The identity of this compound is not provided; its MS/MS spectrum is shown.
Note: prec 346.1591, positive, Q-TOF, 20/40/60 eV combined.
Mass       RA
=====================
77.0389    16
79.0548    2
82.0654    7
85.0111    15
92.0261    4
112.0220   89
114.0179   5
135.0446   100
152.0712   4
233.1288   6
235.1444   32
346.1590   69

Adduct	[M+H]+
Precursor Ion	C18H24N3O2S+
Formula	C18H23N3O2S
Rdbe	9
Groups	amide; methoxy; secondary amine; benzene ring; pyrrolidine; thiazole
Smiles	COc1ccccc1C(=O)N(Cc1scnc1C)CC1CCNC1
